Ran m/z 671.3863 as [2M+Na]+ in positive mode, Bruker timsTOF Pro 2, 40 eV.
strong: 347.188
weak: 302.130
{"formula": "C16H28N4OS", "smiles": "Cc1cc(C(=O)NCC2(N(C)C)CCSC2)nn1C(C)(C)C"}
